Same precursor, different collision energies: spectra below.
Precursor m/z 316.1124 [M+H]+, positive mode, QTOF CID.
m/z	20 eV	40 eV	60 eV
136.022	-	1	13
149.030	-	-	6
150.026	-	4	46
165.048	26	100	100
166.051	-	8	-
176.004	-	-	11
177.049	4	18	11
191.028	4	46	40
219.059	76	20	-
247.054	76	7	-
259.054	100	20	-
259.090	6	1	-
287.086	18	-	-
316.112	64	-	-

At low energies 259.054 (C13H11N2O2S+) dominates the spectrum; 165.048 (C8H9N2S+) does so at high energies.
1. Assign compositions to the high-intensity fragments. 287.086 C15H15N2O2S+; 259.054 C13H11N2O2S+; 247.054 C12H11N2O2S+; 219.059 C11H11N2OS+; 191.028 C9H7N2OS+; 177.049 C9H9N2S+; 176.004 C8H4N2OS+; 165.048 C8H9N2S+
2. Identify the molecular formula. C16H17N3O2S
3. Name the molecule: 1-cyclopropyl-N-(3-methyl-2,3-dihydro-1,3-benzothiazol-2-ylidene)-5-oxopyrrolidine-3-carboxamide
4. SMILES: Cn1c(=NC(=O)C2CC(=O)N(C3CC3)C2)sc2ccccc21
